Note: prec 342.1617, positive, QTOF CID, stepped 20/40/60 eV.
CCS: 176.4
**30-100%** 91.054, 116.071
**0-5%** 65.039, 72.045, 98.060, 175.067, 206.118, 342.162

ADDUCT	[M+H]+
NEUTRAL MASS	341.1540
CANDIDATE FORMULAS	C19H20FN3O2 (+1.4 ppm), C11H21F6N3O2 (+1.8 ppm), C17H25FNO3P (-3.5 ppm), C18H25ClFNO2 (-4.0 ppm), C13H25ClFN3O4 (+7.8 ppm); 44 CHNOPSFCl formulas within 10 ppm
FORMULA	C19H20FN3O2
SMILES	CC(OCc1ccccc1)C(=O)NCCNc1cccc(F)c1C#N
